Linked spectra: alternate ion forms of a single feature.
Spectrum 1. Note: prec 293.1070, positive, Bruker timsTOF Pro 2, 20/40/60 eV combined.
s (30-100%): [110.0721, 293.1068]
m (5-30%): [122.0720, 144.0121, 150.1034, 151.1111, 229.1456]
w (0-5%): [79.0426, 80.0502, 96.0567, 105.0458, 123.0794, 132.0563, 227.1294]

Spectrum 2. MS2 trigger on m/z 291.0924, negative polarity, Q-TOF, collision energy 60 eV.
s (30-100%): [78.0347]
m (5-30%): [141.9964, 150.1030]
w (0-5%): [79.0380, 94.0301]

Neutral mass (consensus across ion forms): 292.0997 from 293.1070 as [M+H]+, 292.0997 from 291.0924 as [M-H]-
Formula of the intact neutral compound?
C13H16N4O2S
Note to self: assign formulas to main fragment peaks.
from the [M-H]- precursor, 150.1030 C8H12N3-; 141.9964 C5H4NO2S-; 78.0347 C5H4N-
Canonical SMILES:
O=S(=O)(Nc1cc(C2CCCC2)[nH]n1)c1cccnc1
